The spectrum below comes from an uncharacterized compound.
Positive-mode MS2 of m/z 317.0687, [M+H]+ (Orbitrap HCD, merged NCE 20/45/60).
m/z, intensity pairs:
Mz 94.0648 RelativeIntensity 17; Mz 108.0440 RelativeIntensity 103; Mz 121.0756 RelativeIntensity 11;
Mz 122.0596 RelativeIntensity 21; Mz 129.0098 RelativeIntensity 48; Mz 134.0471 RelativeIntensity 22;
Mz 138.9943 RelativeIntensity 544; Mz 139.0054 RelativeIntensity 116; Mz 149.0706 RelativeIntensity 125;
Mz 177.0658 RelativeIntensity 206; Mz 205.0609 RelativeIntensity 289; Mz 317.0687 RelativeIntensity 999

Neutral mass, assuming [M+H]+: 317.0687 - 1.0073 = 316.0614 Da.
Of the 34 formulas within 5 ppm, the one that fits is C16H13ClN2O3 (-0.1 ppm, RDBE 11).
Fragment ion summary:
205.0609 C10H9N2O3+, loss of C6H5Cl
177.0658 C9H9N2O2+, loss of C7H5ClO
149.0706 C8H9N2O+, loss of C8H5ClO2
138.9943 C7H4ClO+, loss of C9H10N2O2
The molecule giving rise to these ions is COc1cc(C)c2c(N)c(C(=O)c3ccc(Cl)cc3)oc2n1 (C16H13ClN2O3).
